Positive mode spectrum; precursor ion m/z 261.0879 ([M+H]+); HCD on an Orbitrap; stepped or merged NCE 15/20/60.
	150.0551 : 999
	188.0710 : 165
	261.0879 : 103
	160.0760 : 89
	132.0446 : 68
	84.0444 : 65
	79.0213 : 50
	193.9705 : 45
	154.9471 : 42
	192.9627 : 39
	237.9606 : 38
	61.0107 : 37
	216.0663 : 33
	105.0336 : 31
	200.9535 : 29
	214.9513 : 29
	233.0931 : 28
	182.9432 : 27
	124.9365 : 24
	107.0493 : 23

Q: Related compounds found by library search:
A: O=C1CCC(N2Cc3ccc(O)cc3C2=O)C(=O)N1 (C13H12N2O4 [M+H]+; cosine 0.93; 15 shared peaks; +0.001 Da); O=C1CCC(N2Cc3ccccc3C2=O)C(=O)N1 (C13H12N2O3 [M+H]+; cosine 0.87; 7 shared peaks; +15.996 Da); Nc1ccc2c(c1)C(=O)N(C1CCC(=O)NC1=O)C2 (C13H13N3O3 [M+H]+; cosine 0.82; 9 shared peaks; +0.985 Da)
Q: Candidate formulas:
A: C13H18ClFS (+1.7 ppm), C11H17O5P (-2.8 ppm), C12H17ClO4 (-3.5 ppm), C13H12N2O4 (+3.5 ppm), C11H14F2N2OS (+4.4 ppm); 14 CHNOPSFCl formulas within 5 ppm
Q: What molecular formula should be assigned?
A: C13H12N2O4
Q: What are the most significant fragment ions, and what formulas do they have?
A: 188.0710 C11H10NO2+; 160.0760 C10H10NO+; 150.0551 C8H8NO2+
Q: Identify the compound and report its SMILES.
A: O=C1CCC(N2Cc3cc(O)ccc3C2=O)C(=O)N1
